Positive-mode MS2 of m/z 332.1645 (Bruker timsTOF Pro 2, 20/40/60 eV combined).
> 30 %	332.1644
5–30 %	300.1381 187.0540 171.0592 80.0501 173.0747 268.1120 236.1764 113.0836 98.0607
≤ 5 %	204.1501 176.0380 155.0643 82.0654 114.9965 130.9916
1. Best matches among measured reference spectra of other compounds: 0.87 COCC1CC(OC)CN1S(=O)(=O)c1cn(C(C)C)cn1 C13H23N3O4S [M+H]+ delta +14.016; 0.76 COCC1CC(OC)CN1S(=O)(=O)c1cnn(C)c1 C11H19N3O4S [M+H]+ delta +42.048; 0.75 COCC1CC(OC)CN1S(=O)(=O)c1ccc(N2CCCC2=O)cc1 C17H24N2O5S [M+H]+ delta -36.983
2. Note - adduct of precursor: [M+H]+
3. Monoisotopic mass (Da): 331.1566
4. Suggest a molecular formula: C14H25N3O4S
5. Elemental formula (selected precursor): C14H26N3O4S+
6. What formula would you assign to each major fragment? 300.1381 C13H22N3O3S+, 187.0540 C7H11N2O2S+, 171.0592 C7H11N2OS+
7. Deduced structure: COCC1CC(OC)CN1S(=O)(=O)c1cn(CC(C)C)cn1
